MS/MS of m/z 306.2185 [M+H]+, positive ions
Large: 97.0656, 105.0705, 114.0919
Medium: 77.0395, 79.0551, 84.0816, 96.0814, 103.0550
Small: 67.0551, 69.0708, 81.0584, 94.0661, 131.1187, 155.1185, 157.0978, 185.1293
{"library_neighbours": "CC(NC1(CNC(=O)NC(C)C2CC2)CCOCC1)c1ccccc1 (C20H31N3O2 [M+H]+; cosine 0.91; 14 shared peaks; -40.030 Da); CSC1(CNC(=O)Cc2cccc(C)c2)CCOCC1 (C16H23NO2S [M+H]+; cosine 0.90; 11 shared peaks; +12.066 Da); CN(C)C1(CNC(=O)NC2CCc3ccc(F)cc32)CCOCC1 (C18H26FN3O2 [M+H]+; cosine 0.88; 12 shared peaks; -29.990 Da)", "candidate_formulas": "C10H27N9S (+0.7 ppm), C15H32NO3P (-2.5 ppm), C17H27N3O2 (+2.9 ppm), C14H31N3O2S (-8.1 ppm); 9 CHNOPSFCl formulas within 10 ppm", "formula": "C17H27N3O2", "diagnostic_ions": "77.0395 = phenyl", "smiles": "CCNC(=O)NCC1(NC(C)c2ccccc2)CCOCC1", "instrument": "Bruker timsTOF Pro 2", "collision_energy": "40 eV", "ccs": "175.3"}
